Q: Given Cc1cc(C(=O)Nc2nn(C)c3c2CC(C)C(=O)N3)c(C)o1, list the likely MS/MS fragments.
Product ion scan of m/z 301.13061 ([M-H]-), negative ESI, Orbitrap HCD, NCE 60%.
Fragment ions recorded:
41.00269	11	C2HO-
41.99794	11	CNO-
72.04471	41	C3H6NO-
95.04929	14	C6H7O-
108.04327	28	C4H4N4-
123.06660	100	C5H7N4-
164.06900	33	C7H8N4O-
179.09245	51	C8H11N4O-
